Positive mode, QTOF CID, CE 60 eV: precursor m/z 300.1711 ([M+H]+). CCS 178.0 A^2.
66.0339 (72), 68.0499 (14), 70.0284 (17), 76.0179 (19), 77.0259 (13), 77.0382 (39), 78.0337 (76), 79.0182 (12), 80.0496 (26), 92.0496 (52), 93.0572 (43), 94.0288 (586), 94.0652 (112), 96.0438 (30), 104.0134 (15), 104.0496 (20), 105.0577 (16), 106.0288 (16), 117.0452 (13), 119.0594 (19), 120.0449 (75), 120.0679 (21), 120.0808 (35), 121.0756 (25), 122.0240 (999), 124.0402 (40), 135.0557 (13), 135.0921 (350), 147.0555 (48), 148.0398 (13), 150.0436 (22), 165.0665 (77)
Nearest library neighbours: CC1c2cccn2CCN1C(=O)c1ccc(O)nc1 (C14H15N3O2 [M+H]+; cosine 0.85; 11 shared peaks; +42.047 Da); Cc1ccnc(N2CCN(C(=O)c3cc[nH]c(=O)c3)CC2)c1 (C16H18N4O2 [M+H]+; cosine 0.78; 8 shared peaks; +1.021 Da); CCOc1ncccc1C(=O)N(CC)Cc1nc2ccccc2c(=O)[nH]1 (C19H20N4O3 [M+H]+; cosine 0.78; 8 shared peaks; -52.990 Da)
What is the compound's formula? C17H21N3O2
Assigned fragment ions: 135.0921 C8H11N2+, 122.0240 C6H4NO2+, 94.0288 C5H4NO+
Total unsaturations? 9
Identify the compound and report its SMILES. n1cc(C(=O)N2CCn3cccc3C2C)ccc1OC(C)C
Name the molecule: 5-{1-methyl-1H,2H,3H,4H-pyrrolo[1,2-a]pyrazine-2-carbonyl}-2-(propan-2-yloxy)pyridine
